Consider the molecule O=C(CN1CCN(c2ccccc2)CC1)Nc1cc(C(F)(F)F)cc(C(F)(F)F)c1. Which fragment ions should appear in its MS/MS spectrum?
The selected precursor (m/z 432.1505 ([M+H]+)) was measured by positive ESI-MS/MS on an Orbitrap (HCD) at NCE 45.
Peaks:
# High (over 30%)
70.0647, 132.0805, 175.1230
# Mid (5 to 30%)
120.0804, 160.0993
